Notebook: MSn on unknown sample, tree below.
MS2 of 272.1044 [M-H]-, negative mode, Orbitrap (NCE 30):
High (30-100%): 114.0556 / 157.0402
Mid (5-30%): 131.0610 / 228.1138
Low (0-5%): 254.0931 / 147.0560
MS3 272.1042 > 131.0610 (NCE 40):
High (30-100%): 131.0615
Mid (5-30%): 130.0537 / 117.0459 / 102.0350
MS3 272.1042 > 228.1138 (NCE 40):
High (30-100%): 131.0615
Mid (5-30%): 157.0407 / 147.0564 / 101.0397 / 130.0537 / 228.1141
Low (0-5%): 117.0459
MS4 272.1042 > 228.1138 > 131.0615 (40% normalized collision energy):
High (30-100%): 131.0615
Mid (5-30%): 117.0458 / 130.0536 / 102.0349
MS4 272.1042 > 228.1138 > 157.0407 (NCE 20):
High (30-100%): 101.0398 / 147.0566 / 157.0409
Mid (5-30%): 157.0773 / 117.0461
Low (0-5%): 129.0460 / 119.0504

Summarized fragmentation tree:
C14H14N3O3- -(C6H7NO3)-> C8H7N2-
C14H14N3O3- -(CO2)-> C13H14N3O- -(C5H7NO)-> C8H7N2-
C14H14N3O3- -(CO2)-> C13H14N3O- -(C4H9N)-> C9H5N2O-
{"formula": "C14H15N3O3", "smiles": "O=C(O)C1CCCN1C(=O)Cc1[nH]nc2ccccc12"}
